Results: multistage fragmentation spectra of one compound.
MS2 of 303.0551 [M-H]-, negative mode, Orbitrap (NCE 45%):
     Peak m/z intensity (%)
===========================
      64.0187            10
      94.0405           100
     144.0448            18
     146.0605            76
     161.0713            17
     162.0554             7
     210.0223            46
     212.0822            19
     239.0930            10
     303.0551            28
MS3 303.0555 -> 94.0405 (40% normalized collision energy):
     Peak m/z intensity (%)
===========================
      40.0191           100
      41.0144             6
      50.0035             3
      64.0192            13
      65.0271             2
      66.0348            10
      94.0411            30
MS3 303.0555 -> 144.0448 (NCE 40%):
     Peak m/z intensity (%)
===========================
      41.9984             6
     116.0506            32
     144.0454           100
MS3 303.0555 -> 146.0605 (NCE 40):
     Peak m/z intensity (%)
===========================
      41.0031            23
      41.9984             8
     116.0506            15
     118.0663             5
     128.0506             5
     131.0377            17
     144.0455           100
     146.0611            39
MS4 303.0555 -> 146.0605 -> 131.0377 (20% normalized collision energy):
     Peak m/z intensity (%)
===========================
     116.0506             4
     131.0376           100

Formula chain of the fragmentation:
C13H11N4O3S- -(C9H7NO3S)-> C4H4N3-
C13H11N4O3S- -(C4H3N3O2S)-> C9H8NO- -(CH3)-> C8H5NO-
Formula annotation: C13H12N4O3S
What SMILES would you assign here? O=C1CCc2cc(S(=O)(=O)Nc3cccnn3)ccc2N1
